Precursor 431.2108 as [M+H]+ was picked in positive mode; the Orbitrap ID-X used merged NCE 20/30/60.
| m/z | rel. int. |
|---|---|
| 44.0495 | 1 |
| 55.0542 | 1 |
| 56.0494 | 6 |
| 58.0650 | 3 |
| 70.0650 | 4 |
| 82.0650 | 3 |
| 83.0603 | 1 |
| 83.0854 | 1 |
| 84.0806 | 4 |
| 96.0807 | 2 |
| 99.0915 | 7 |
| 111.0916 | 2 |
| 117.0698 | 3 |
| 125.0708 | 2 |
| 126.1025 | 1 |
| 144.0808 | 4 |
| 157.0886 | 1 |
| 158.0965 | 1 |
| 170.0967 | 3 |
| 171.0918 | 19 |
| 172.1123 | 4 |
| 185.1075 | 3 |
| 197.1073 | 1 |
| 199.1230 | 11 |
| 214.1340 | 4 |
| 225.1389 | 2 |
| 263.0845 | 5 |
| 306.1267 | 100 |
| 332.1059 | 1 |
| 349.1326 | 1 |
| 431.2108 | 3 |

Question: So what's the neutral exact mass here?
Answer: 430.2039
Question: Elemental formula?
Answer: C22H30N4O3S
Question: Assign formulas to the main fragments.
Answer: 306.1267 C15H20N3O2S+; 199.1230 C13H15N2+; 171.0918 C11H11N2+
Question: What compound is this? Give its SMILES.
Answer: O=S1(=O)N=C(N2CCCN(C(=O)NC3CCCCC3)CC2)C(C)=C1c1ccccc1
Question: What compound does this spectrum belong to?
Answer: N-CYCLOHEXYL-4-(4-METHYL-1,1-DIOXIDO-5-PHENYL-3-ISOTHIAZOLYL)-1,4-DIAZEPANE-1-CARBOXAMIDE
